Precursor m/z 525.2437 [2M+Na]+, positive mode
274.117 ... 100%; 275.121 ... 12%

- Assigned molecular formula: C12H17N3O3
- MS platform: Bruker timsTOF Pro 2
- Collision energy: stepped 20/40/60 eV
- CCS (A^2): 221.4
